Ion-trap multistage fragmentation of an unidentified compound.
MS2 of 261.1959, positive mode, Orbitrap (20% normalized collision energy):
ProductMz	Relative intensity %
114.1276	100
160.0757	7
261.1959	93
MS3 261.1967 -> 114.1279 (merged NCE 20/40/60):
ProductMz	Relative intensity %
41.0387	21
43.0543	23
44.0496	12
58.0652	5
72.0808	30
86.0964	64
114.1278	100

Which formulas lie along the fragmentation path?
C16H25N2O+ -(C9H9NO)-> C7H16N+
Which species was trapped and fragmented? [M+H]+. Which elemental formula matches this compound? C16H24N2O. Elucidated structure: CCCN(CCC)CCc1cccc2c1CC(=O)N2. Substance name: ropinirole.
